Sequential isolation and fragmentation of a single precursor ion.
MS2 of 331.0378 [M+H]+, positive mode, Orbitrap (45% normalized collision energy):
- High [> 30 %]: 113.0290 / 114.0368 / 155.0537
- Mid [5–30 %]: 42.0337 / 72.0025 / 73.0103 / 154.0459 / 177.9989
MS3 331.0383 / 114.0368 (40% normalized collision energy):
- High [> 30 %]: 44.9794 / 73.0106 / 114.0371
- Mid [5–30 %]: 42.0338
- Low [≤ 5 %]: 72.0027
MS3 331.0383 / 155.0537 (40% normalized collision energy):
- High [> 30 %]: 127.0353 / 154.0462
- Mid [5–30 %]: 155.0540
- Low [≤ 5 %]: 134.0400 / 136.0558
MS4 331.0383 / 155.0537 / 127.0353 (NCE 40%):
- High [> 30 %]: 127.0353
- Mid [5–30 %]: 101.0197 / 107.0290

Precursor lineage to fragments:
C13H13F2N2O2S2+, minus C8H5F2NO2S gives C5H8NS+
1. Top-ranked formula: C13H12F2N2O2S2
2. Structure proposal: Fc1cc(F)cc2c1CCN2S(=O)(=O)c1sc(C)nc1C
